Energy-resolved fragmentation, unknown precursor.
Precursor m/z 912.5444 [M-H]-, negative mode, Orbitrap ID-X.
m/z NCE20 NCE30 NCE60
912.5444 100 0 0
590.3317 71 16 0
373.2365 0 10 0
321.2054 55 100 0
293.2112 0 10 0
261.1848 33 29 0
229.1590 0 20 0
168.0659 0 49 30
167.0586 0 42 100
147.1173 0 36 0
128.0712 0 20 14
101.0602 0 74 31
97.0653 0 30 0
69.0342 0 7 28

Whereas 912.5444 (C51H78NO13-) is the most intense fragment under gentle conditions, 167.0586 (C8H9NO3-) prevails under harsh ones.
Q: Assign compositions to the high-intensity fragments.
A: 590.3317 C32H48NO9-; 321.2054 C19H29O4-; 293.2112 C18H29O3-; 168.0659 C8H10NO3-; 167.0586 C8H9NO3-; 128.0712 C6H10NO2-; 101.0602 C5H9O2-; 97.0653 C6H9O-
Q: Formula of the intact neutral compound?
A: C51H79NO13
Q: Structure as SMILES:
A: C(=O)(C(=O)N1CCCCC1C(=O)O)C1(O)OC(CC(OC)C(C)=CC=CC=CC(C)CC(C)C(=O)C(OC)C(O)C(C)=CC(C)C(=O)C=CC(C)CC2CCC(O)C(OC)C2)CCC1C
Q: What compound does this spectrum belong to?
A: Seco Rapamycin
